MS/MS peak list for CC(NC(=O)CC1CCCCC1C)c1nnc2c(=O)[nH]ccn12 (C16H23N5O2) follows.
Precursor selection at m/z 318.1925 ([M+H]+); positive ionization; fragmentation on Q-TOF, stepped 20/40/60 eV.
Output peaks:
318.193; 100,
137.046; 93,
82.041; 8,
180.088; 6,
95.086; 2
Collision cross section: 182.9
